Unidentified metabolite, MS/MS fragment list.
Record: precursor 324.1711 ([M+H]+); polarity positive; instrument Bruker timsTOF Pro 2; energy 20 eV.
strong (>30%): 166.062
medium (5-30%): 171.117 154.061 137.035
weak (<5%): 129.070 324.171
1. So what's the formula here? C19H21N3O2
2. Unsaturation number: 11
3. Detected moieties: amide, methoxy, benzene ring
4. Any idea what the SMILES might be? COc1ccc(C(=O)N2CC3(CCCC3)C2c2ccccc2)nn1
